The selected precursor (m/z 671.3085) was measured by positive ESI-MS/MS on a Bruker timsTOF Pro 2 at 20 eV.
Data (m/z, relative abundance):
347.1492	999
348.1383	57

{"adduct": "[2M+Na]+", "formula": "C18H20N4O2", "precursor_ion": "C36H40N8NaO4+"}
